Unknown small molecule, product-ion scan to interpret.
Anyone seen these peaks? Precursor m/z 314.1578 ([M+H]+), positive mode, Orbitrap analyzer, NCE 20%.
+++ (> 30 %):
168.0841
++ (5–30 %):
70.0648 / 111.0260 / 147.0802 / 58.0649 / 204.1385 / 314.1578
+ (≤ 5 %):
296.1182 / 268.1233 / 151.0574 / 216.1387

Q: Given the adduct [M+H]+, what is the neutral mass? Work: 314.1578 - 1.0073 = 313.1505 Da.
Only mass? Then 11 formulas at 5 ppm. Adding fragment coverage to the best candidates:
C19H23NOS +1.6 ppm, 97%
C16H24FNO2S -2.1 ppm, 97%
C11H19N7O4 +2.1 ppm, 82%
C9H21F2N7OS +2.8 ppm, 97%
C9H24N5O5P -3.1 ppm, 34%
Fragment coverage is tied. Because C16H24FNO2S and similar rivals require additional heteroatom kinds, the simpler C19H23NOS is chosen (+1.6 ppm; RDBE 9).
Subformula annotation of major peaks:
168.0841 C9H14NS+, loss of C10H10O
147.0802 C10H11O+, loss of C9H13NS
111.0260 C6H7S+, loss of C13H17NO
70.0648 C4H8N+, loss of C15H16OS
58.0649 C3H8N+, loss of C16H16OS
Fragment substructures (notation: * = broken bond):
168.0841 *N(CCc1cccs1)C1CC1
147.0802 *C(=O)CCCc1ccccc1
111.0260 *CCc1cccs1
70.0648 *CN(*)C1CC1
Pretty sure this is O=C(CCCc1ccccc1)N(CCc1cccs1)C1CC1 - formula checks out as C19H23NOS.
